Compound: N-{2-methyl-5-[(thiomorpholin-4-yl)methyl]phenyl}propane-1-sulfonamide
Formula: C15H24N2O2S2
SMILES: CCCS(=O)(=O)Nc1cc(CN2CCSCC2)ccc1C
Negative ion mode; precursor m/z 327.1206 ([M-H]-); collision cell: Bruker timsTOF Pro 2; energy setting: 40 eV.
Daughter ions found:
63.9632 45 O2S-
102.0383 36 C4H8NS-
107.0175 372 C3H7O2S-
118.0658 803 C8H8N-
220.1039 571 C12H16N2S-
221.1118 999 C12H17N2S-
225.0824 161 C11H15NO2S-
327.1213 566 C15H23N2O2S2-
CCS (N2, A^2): 182.7
